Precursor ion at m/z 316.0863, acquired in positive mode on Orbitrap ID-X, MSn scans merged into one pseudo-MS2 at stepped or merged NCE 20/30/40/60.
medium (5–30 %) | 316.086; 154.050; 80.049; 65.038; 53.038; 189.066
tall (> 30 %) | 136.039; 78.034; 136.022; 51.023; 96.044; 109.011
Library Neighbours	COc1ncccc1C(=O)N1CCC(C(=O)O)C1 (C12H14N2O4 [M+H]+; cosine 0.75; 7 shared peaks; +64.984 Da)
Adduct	[M+H]+
Neutral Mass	315.0790
Formula	C14H13N5O2S
Precursor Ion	C14H14N5O2S+
Fragments	136.039 C7H6NO2+; 96.044 C5H6NO+; 78.034 C5H4N+
Smiles	COc1ncccc1C(=O)NCc1cn(-c2ccsc2)nn1
Name	2-methoxy-N-{[1-(thiophen-3-yl)-1H-1,2,3-triazol-4-yl]methyl}pyridine-3-carboxamide
